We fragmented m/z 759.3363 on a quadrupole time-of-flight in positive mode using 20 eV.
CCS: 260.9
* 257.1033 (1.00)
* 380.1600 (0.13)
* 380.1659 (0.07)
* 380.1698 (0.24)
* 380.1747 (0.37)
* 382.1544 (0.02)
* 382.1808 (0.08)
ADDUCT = [2M+H]+
FORMULA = C20H21N5O3
FRAGMENTS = 380.1698 C20H22N5O3+, 257.1033 C13H13N4O2+
SMILES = COc1cccc(NC(=O)CN(C)C(=O)c2ccc(Cn3cncn3)cc2)c1
